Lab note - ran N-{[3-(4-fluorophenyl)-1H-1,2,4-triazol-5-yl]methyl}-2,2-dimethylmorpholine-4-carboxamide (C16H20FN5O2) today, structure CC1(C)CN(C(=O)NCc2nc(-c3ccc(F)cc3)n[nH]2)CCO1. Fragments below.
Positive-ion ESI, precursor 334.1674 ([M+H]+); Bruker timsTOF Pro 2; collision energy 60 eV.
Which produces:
70.0299;4.5 "C3H4NO+"
95.0302;5.5 "C6H4F+"
98.0977;3.0 "C6H12N+"
116.1078;8.3 "C6H14NO+"
121.0449;2.1
122.0410;100.0
176.0628;10.4 "C9H7FN3+"
Ion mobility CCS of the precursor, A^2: 182.7
